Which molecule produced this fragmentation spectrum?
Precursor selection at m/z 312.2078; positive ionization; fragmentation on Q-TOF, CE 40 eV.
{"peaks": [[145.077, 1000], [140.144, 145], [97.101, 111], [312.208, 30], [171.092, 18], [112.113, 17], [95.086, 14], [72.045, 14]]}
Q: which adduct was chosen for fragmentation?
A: [M+H]+
Q: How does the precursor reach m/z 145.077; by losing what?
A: C10H17NO
Q: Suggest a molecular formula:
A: C19H25N3O
Q: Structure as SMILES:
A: c1ccccc1-c1nccn1C(C)C(=O)NC1CCCC(C)C1
Q: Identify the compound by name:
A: N-(3-methylcyclohexyl)-2-(2-phenyl-1H-imidazol-1-yl)propanamide
